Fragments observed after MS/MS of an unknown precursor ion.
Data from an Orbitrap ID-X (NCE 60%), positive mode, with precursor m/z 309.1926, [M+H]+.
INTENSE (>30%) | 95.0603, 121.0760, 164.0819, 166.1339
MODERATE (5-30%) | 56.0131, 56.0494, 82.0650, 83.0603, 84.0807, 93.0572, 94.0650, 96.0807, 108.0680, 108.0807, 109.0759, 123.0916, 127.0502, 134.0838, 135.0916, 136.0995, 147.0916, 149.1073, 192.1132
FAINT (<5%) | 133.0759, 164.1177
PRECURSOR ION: C15H25N4O3+
DIAGNOSTIC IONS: 84.0807 = tetrahydropyridinium (piperidine type)
FORMULA: C15H24N4O3
SMILES: Cn1cncc1C1CCN(C(=O)NCC2COCCO2)CC1
